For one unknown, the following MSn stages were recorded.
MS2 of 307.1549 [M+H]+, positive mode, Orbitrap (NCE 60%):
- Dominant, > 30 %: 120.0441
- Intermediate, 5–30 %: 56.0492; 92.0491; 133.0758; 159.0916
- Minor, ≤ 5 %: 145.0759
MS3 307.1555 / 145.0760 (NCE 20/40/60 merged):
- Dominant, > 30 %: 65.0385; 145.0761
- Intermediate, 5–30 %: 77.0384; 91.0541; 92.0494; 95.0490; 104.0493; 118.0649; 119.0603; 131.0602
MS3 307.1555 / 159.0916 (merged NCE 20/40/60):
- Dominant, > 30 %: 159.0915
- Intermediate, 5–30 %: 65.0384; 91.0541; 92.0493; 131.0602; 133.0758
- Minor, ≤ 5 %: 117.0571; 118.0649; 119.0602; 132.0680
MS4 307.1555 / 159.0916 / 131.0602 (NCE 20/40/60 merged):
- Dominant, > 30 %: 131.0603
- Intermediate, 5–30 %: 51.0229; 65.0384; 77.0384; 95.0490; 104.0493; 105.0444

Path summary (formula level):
C18H19N4O+, minus C9H10N2O gives C9H9N2+
C18H19N4O+, minus C8H8N2O gives C10H11N2+, minus C2H4 gives C8H7N2+
FORMULA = C18H18N4O
SMILES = Cc1nc2ccccc2n1C1CN(C(=O)Cc2cccnc2)C1
